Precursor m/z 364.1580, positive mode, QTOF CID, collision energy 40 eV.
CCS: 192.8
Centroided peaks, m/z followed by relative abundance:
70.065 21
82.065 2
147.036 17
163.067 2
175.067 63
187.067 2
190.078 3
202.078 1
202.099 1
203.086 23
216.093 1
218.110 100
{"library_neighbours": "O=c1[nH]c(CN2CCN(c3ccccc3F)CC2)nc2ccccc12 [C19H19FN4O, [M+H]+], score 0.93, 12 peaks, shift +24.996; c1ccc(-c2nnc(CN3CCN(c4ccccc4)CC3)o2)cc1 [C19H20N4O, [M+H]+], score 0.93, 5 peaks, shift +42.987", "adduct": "[M+H]+", "neutral_mass": "363.1495", "formula": "C20H18FN5O", "fragments": "218.110 C12H13FN3+, 190.078 C10H9FN3+, 175.067 C10H8FN2+, 147.036 C8H4FN2+, 70.065 C4H8N+", "smiles": "N#Cc1ccc(N2CCN(Cc3nc4ccccc4c(=O)[nH]3)CC2)c(F)c1"}
